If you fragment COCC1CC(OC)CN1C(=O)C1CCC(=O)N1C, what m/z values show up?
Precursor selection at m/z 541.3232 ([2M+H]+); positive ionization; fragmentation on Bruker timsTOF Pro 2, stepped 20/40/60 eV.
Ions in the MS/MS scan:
271.166, 100 C13H23N2O4+
98.060, 41 C5H8NO+
146.118, 23 C7H16NO2+
114.093, 5 C6H12NO+
239.140, 4 C12H19N2O3+
142.088, 3 C7H12NO2+
